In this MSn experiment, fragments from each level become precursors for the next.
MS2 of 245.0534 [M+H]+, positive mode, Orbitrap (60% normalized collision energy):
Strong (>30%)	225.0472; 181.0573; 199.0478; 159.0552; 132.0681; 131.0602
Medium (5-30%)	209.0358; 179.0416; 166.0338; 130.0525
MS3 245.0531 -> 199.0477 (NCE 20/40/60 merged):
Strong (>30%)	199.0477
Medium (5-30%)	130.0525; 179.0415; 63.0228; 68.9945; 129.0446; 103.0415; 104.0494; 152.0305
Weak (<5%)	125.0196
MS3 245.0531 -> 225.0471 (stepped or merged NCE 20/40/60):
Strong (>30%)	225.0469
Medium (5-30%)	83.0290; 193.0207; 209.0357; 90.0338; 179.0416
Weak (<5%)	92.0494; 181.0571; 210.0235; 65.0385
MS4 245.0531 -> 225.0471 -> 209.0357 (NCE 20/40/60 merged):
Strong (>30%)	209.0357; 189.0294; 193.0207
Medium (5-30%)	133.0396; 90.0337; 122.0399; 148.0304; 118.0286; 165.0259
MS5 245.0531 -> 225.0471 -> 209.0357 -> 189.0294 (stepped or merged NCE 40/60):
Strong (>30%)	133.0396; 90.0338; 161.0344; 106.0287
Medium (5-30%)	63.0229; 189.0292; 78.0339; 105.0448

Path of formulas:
C10H8F3N2O2+ -(CH2O2)-> C9H6F3N2+
C10H8F3N2O2+ -(FH)-> C10H7F2N2O2+
1. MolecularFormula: C10H7F3N2O2
2. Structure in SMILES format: Cn1c(C(F)(F)F)nc2cc(C(=O)O)ccc21
